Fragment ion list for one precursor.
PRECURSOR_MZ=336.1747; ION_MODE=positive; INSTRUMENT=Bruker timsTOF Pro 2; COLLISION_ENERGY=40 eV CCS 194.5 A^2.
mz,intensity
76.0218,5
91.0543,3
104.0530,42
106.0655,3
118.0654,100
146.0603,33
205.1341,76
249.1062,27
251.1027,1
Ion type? [M+H]+
What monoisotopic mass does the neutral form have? 335.1667
Give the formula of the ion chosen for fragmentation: C17H26N3O2S+
Peak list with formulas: 205.1341 C12H17N2O+, 118.0654 C8H8N+, 104.0530 C4H10NS+
Q: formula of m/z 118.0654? C8H8N+
Identify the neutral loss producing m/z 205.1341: C5H9NOS
Any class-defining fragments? 91.0543 = benzyl/tropylium
What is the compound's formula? C17H25N3O2S
Index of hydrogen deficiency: 7
Contained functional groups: amide; aniline nitrogen; thioether; benzene ring
Structure, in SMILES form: CCCNC(=O)CNc1ccc(CC(=O)N2CCSCC2)cc1
What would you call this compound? 2-({4-[2-oxo-2-(thiomorpholin-4-yl)ethyl]phenyl}amino)-N-propylacetamide
